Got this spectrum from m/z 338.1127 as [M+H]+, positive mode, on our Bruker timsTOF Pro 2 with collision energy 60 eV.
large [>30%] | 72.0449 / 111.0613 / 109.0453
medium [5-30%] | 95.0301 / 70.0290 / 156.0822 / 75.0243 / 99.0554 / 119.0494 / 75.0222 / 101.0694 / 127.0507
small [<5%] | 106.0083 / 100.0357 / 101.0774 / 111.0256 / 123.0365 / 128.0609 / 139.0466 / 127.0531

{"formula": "C13H15F4N3O3", "groups": "amide; urea; benzene ring; trifluoromethyl; aryl fluoride", "smiles": "O=C(CNC(=O)NCCOc1ccc(F)cc1)NCC(F)(F)F", "name": "2-({[2-(4-fluorophenoxy)ethyl]carbamoyl}amino)-N-(2,2,2-trifluoroethyl)acetamide"}
